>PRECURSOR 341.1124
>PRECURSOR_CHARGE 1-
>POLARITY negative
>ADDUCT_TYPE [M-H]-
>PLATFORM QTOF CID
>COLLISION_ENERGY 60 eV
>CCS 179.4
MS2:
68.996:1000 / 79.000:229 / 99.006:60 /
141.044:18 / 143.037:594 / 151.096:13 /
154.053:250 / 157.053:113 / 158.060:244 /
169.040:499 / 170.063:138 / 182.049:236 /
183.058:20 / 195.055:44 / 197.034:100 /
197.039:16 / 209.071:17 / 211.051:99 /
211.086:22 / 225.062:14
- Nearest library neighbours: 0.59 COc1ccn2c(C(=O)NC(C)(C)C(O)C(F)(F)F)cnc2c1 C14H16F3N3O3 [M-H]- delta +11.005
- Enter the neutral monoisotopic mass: 342.1191
- Suggest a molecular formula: C16H17F3N2O3
- Which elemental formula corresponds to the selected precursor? C16H16F3N2O3-
- Major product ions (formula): 169.040 C10H5N2O-, 143.037 C9H5NO-, 68.996 CF3-
- Structure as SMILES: COc1cc(CNC(=O)C(C)OCC(F)(F)F)c2ccccc2n1
- Molecule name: N-[(2-methoxyquinolin-4-yl)methyl]-2-(2,2,2-trifluoroethoxy)propanamide
